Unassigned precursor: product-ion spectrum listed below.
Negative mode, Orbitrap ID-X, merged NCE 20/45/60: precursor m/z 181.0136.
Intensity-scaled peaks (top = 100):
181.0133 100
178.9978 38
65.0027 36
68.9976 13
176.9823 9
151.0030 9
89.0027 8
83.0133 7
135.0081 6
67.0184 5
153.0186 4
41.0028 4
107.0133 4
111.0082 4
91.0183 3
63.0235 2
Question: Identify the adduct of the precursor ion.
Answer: [M-H]-
Question: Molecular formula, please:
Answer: C8H6O5
Question: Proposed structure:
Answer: O=Cc1c(O)cc(O)c(C=O)c1O
Question: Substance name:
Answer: 2,4,6-Trihydroxyisophthalaldehyde
